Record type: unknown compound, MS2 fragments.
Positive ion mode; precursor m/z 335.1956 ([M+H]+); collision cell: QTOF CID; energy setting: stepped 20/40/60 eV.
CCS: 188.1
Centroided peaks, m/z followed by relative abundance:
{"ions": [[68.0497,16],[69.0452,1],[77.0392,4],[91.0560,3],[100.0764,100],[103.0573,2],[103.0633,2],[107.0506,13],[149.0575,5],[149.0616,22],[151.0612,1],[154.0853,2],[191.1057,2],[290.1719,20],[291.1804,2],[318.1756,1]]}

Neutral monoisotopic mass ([M+H]+): 335.1956 - 1.0073 = 334.1883 Da
Of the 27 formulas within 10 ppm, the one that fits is C18H26N2O4 (-2.8 ppm, RDBE 7).
Consistent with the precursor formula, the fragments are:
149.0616 C9H9O2+, loss of C9H18N2O2
107.0506 C7H7O+, loss of C11H20N2O3
100.0764 C5H10NO+, loss of C13H17NO3
77.0392 C6H5+, loss of C12H22N2O4; phenyl
68.0497 C4H6N+, loss of C14H21NO4
Annotated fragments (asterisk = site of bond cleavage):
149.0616 *C(=O)CCOc1ccc(*)cc1
107.0506 *COc1ccc(*)cc1
100.0764 *C1CC(OC)CN1*
77.0392 *c1ccc(*)cc1
Candidate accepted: COC1CC(C(N)=O)N(C(=O)CCOc2ccc(C(C)C)cc2)C1, C18H26N2O4.
